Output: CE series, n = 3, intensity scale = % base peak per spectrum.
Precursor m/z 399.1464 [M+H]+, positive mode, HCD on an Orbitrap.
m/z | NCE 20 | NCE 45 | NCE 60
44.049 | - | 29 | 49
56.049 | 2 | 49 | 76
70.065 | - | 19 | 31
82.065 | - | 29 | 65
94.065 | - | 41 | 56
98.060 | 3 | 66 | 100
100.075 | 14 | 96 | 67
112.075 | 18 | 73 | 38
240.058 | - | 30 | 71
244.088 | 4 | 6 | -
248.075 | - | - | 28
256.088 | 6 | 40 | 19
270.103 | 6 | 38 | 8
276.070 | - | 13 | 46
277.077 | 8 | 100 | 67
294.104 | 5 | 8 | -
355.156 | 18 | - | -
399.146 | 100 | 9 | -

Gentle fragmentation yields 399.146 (C20H20FN4O4+) as the main ion, while stronger fragmentation makes 98.060 (C5H8NO+) the main ion.
Note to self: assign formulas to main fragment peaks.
355.156 C19H20FN4O2+, 277.077 C17H10FN2O+, 276.070 C17H9FN2O+, 270.103 C15H13FN3O+, 256.088 C14H11FN3O+, 240.058 C13H7FN3O+, 112.075 C6H10NO+, 100.075 C5H10NO+
Which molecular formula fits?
C20H19FN4O4
Compound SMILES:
N#Cc1c(N2CC3NCCOC3C2)c(F)cc2c(=O)c(C(=O)O)cn(C3CC3)c12
Name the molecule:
Finafloxacin
